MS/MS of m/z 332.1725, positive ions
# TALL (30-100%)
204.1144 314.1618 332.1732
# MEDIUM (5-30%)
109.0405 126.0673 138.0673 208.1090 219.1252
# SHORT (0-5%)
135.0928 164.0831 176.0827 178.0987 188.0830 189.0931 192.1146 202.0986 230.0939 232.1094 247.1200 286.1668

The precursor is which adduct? [M+H]+. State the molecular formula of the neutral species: C16H21N5O3. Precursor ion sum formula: C16H22N5O3+. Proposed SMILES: COc1ccnc(N2CCCC(O)(Cc3nc(C4CC4)no3)C2)n1. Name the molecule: 3-[(3-cyclopropyl-1,2,4-oxadiazol-5-yl)methyl]-1-(4-methoxypyrimidin-2-yl)piperidin-3-ol. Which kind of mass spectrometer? Bruker timsTOF Pro 2. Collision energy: 20/40/60 eV combined. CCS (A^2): 175.4.
